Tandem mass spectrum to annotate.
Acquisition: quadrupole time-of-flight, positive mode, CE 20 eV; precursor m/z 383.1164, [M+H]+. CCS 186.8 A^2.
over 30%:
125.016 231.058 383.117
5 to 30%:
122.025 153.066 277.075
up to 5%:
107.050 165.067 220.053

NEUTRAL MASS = 382.1084
PRECURSOR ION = C21H20ClN2O3+
FRAGMENTS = 277.075 C14H14ClN2O2+, 165.067 C8H9N2O2+, 153.066 C7H9N2O2+, 125.016 C7H6Cl+, 122.025 C6H4NO2+, 107.050 C7H7O+
DIAGNOSTIC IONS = 125.016 = chlorobenzyl, 107.050 = hydroxybenzyl
FORMULA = C21H19ClN2O3
RDBE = 13
GROUPS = amide; phenol; benzene ring; pyridine; aryl chloride
SMILES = CN(Cc1ccc(O)cc1)C(=O)c1ccc(=O)n(Cc2ccccc2Cl)c1
NAME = 1-[(2-chlorophenyl)methyl]-N-[(4-hydroxyphenyl)methyl]-N-methyl-6-oxo-1,6-dihydropyridine-3-carboxamide
